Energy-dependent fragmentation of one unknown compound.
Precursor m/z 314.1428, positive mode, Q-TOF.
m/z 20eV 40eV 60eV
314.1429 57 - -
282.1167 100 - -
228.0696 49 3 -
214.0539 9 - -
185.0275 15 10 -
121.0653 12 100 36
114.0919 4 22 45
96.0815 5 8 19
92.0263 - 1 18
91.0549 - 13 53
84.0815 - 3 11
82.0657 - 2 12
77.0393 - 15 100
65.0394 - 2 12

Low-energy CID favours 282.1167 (C14H20NO3S+), whereas high-energy CID favours 77.0393 (C6H5+).
Question: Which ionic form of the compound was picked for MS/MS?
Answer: [M+H]+
Question: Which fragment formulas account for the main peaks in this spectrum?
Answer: 282.1167 C14H20NO3S+, 228.0696 C10H14NO3S+, 185.0275 C8H9O3S+, 121.0653 C8H9O+, 114.0919 C6H12NO+, 96.0815 C6H10N+, 92.0263 C6H4O+, 91.0549 C7H7+
Question: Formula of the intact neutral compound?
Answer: C15H23NO4S
Question: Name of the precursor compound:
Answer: 1-(3-ethoxybenzenesulfonyl)-3-(methoxymethyl)piperidine
Question: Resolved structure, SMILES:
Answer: S(=O)(=O)(c1cccc(OCC)c1)N1CCCC(COC)C1
